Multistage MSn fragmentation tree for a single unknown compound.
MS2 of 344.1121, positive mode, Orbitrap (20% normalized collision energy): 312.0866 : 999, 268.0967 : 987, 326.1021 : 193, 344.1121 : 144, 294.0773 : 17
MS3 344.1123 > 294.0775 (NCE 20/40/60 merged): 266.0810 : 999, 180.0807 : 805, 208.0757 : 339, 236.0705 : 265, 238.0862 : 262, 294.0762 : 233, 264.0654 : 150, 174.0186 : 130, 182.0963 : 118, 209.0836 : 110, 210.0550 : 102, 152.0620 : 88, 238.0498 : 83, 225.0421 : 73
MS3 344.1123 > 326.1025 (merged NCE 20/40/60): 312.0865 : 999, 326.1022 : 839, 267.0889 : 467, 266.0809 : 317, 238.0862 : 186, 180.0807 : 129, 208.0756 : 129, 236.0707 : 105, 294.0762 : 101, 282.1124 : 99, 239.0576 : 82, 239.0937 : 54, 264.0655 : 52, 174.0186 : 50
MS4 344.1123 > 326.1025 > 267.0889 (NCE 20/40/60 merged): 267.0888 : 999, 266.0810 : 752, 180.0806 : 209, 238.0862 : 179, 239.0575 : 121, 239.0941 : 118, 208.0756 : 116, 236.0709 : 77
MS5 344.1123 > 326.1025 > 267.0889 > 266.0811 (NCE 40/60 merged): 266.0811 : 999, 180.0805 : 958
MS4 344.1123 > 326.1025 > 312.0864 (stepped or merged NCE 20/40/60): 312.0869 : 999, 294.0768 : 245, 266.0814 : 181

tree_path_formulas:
C18H18NO6+ -(CH6O2)-> C17H12NO4+
C18H18NO6+ -(H2O)-> C18H16NO5+ -(C2H3O2)-> C16H13NO3+ -(H)-> C16H12NO3+
C18H18NO6+ -(H2O)-> C18H16NO5+ -(CH2)-> C17H14NO5+
What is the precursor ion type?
[M+H]+
What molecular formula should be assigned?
C18H17NO6
Proposed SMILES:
COC(=O)c1cc(-c2cc3c(cc2C(=O)O)OCO3)n2c1CCCC2
What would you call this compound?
6-(1-(Methoxycarbonyl)-5,6,7,8-tetrahydroindolizin-3-yl)benzo[d][1,3]dioxole-5-carboxylic acid
